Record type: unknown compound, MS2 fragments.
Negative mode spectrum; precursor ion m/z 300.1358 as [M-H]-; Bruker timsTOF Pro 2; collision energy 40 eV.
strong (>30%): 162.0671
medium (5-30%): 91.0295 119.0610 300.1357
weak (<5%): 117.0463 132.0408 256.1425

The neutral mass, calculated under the [M-H]- assumption, is 300.1358 + 1.0073 = 301.1431 Da.
Accurate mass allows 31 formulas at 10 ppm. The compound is C16H19N3O3 (+1.4 ppm, 9 rings plus double bonds).
Explaining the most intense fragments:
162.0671 C8H8N3O-, loss of C8H10O2
119.0610 C7H7N2-, loss of C9H11NO3
91.0295 C5H3N2-, loss of C11H15NO3
Give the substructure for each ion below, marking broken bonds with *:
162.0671 *NC(=O)c1ccnc(C2CC2)n1
119.0610 *c1ccnc(C2CC2)n1
Final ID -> O=C(NC1C2CCC(C2)C1C(=O)O)c1ccnc(C2CC2)n1 | C16H19N3O3
